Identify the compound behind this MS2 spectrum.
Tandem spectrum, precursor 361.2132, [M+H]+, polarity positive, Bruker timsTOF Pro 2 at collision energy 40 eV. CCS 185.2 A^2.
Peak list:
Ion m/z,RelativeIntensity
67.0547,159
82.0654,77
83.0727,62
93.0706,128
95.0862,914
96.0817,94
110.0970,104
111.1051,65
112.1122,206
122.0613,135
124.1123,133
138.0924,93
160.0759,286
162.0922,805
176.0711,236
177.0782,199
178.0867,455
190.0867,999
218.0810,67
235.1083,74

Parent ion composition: C20H29N2O4+. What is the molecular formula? C20H28N2O4. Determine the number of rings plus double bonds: 8. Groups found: amide; lactam; methoxy; benzene ring. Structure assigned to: N-(3-methoxy-2,2,4-trimethylcyclobutyl)-2-[4-(2-oxopyrrolidin-1-yl)phenoxy]acetamide. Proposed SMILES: COC1C(C)C(NC(=O)COc2ccc(N3CCCC3=O)cc2)C1(C)C.
